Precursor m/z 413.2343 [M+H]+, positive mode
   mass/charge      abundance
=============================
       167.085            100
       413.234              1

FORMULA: C26H28N4O
SMILES: Cc1cc(C(=O)N2CCN(C(c3ccccc3)c3ccccc3)CC2)nc(C2CC2)n1
INSTRUMENT: Orbitrap ID-X
COLLISION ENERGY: NCE 15
